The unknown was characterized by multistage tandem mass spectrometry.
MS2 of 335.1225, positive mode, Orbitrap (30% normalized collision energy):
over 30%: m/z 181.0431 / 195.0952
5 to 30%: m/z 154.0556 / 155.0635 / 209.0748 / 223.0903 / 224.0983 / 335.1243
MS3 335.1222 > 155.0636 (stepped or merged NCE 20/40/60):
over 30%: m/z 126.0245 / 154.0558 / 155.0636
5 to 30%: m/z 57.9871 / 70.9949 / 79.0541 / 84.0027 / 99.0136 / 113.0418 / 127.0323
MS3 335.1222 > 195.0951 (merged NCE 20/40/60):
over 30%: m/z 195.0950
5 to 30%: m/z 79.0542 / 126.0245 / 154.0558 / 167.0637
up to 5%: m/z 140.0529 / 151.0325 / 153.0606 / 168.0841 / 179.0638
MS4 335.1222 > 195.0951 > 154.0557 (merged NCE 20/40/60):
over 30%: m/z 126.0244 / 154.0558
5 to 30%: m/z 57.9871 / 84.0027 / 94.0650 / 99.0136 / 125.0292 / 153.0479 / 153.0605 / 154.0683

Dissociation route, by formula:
C17H20FN2O2S+ -(C10H9FO2)-> C7H11N2S+
C17H20FN2O2S+ -(C7H5FO2)-> C10H15N2S+ -(C3H5)-> C7H10N2S+
{"adduct": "[M+H]+", "formula": "C17H19FN2O2S", "smiles": "C1CCCc2nc(NC(=O)C(CC)Oc3ccc(F)cc3)sc21", "name": "2-(4-fluorophenoxy)-N-(4,5,6,7-tetrahydro-1,3-benzothiazol-2-yl)butanamide"}
